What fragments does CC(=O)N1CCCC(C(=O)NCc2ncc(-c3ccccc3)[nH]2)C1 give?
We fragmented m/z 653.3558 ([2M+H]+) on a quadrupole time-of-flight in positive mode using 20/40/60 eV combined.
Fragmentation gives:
above 30% of base peak at m/z 327.183 [C18H23N4O2+].
5-30% at m/z 154.087 [C8H12NO2+] 157.077 [C10H9N2+] 171.114 [C8H15N2O2+].
below 5% at m/z 112.078.
